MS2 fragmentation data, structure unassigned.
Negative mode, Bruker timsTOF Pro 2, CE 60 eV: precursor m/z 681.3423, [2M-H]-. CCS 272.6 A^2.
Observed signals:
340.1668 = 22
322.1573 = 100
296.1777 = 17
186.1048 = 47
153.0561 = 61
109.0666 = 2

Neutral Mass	341.1739
Formula	C19H23N3O3
Groups	carboxylic acid, amide, benzene ring, pyrazole
Smiles	c1ccc(NC(=O)C2CCC(C(=O)O)CC2)cc1-n1nc(C)cc1C
